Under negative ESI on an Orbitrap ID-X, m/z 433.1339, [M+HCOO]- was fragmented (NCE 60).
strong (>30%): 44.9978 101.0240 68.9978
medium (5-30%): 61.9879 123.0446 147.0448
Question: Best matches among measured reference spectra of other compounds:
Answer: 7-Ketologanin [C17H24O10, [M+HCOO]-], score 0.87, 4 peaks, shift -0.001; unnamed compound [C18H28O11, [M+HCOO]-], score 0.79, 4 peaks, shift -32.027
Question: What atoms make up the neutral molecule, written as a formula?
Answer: C17H24O10
Question: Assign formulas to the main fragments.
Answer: 147.0448 C9H7O2-, 123.0446 C7H7O2-, 101.0240 C4H5O3-, 68.9978 C3HO2-, 44.9978 CHO2-
Question: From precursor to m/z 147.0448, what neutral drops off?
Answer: C9H18O10
Question: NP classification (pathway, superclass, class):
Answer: Terpenoids; Monoterpenoids
Question: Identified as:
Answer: Geniposide
Question: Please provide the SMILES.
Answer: COC(=O)C1=COC(OC2OC(CO)C(O)C(O)C2O)C2C(CO)=CCC12
Question: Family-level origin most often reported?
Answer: Rubiaceae
